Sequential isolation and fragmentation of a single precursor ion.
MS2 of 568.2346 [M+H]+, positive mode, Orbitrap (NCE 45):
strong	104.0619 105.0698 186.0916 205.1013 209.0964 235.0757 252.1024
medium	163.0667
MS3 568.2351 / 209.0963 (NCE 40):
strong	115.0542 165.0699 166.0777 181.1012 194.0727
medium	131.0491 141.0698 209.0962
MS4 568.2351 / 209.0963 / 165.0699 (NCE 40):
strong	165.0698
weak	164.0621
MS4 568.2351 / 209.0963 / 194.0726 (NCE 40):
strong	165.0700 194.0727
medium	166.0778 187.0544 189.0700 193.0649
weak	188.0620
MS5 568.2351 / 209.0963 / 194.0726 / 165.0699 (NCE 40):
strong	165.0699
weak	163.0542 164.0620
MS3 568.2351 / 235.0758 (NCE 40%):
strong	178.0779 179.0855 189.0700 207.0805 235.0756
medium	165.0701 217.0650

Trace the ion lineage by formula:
C32H31FN5O4+, minus C17H18FN5O3 gives C15H13O+, minus C2H4O gives C13H9+
C32H31FN5O4+, minus C17H18FN5O3 gives C15H13O+, minus CH3 gives C14H10O+, minus CHO gives C13H9+
C32H31FN5O4+, minus C16H20FN5O2 gives C16H11O2+
1. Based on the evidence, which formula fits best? C32H30FN5O4
2. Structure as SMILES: N#Cc1ccc(N2CCN(Cc3ccc(COc4cccc5c4CN(C4CCC(=O)NC4=O)C5=O)cc3)CC2)c(F)c1
3. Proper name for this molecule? Mezigdomide
